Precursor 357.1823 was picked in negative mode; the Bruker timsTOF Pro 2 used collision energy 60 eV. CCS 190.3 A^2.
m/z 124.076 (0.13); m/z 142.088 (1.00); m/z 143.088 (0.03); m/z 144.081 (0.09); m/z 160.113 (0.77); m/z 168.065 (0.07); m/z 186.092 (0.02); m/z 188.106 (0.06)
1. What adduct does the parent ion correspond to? [M-H]-
2. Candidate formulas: C11H28FN6O4P (+0.6 ppm), C20H26N2O4 (+0.9 ppm), C14H27N6O3P (+3.8 ppm), C15H26F4N2O3 (+4.5 ppm), C18H31FN2S2 (-4.7 ppm); 53 CHNOPSFCl formulas within 10 ppm
3. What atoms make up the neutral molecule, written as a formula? C20H26N2O4
4. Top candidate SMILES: Cc1ccc(N2CCC(C(=O)NC3CCC(C(=O)O)CC3)C2=O)cc1C
